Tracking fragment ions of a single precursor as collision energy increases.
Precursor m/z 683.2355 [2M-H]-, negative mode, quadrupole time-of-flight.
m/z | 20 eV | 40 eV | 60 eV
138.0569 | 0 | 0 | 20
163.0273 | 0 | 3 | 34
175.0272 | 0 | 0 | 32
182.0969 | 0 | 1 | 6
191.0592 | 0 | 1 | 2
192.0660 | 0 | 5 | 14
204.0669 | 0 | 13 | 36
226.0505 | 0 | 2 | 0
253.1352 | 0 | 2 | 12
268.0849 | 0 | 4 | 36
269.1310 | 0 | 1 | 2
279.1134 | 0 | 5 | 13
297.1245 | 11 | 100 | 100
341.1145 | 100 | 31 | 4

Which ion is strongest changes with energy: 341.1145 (C18H17N2O5-) at the low end, 297.1245 (C17H17N2O3-) at the high end.
Fragments	341.1145 C18H17N2O5-, 297.1245 C17H17N2O3-, 279.1134 C17H15N2O2-, 253.1352 C16H17N2O-, 204.0669 C11H10NO3-, 192.0660 C10H10NO3-, 138.0569 C7H8NO2-
Formula	C18H18N2O5
Smiles	CCN(C(=O)c1ccc(C(=O)O)o1)C1CCN(c2ccccc2)C1=O
Name	5-[ethyl(2-oxo-1-phenylpyrrolidin-3-yl)carbamoyl]furan-2-carboxylic acid
